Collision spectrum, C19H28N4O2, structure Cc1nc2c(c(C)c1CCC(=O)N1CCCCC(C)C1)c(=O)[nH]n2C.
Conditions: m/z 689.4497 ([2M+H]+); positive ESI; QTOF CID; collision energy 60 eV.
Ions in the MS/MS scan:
[114.1279,3]
[145.0770,5]
[168.1397,4]
[190.0982,28]
[232.1070,5]
[345.2288,100]
CCS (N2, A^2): 257.7
